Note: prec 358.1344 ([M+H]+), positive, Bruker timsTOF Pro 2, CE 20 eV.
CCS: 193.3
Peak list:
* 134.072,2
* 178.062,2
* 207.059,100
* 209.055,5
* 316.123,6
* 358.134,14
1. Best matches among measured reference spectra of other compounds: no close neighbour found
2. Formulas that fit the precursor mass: C17H19N5O2S (+3.3 ppm), C10H19F3N7O2P (-5.2 ppm), C14H29ClNO3PS (-6.5 ppm), C19H20ClN3O2 (+7.6 ppm), C11H24ClN5O4S (+9.4 ppm); 76 CHNOPSFCl formulas within 10 ppm
3. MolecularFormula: C17H19N5O2S
4. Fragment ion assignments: 316.123 C15H18N5OS+; 207.059 C10H11N2OS+
5. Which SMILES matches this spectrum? CC(=O)Nc1ncccc1NC(=O)c1cc2c(C(C)C)nn(C)c2s1
